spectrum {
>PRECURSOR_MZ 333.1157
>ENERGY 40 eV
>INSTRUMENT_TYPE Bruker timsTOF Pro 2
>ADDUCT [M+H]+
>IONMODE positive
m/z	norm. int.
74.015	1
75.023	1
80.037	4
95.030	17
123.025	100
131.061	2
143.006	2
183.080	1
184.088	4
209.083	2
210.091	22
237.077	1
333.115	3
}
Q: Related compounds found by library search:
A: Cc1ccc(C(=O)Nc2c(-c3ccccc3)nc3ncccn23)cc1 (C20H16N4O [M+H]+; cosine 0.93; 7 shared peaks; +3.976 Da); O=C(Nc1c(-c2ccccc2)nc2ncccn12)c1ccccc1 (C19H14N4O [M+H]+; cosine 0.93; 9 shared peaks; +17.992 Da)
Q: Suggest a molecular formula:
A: C19H13FN4O
Q: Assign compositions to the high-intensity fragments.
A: 123.025 C7H4FO+; 95.030 C6H4F+
Q: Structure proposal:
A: O=C(Nc1c(-c2ccccc2)nc2ncccn12)c1ccc(F)cc1
